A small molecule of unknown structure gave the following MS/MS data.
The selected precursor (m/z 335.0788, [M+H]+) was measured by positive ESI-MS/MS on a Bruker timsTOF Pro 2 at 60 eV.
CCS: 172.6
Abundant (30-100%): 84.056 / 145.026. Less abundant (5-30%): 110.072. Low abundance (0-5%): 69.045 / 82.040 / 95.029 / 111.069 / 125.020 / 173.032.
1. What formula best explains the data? C12H13F3N4O2S
2. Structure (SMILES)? FC(F)(F)c1ccc(S(=O)(=O)NC(C)c2nncn2C)cc1
